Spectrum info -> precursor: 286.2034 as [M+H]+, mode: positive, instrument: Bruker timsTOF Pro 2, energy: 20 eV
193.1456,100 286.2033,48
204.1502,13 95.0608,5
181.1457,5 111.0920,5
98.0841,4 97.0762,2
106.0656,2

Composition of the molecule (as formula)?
C16H23N5
What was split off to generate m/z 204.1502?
C4H6N2
Structural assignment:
Cn1ccnc1CN1CCN(CCc2ccccn2)CC1
